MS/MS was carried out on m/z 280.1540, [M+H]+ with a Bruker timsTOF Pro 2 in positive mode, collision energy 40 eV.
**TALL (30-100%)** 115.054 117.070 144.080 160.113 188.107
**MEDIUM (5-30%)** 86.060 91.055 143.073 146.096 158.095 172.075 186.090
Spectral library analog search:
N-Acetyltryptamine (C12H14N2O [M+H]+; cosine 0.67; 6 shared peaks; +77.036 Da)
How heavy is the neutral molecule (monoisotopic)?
279.1471
Formulas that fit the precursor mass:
C15H21NO4 (-1.2 ppm), C16H22FNS (+3.7 ppm), C12H22FNO5 (-5.3 ppm); 13 CHNOPSFCl formulas within 10 ppm
From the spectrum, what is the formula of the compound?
C15H21NO4
Output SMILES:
COC(OC)C(=O)N1CCOC(C)(c2ccccc2)C1
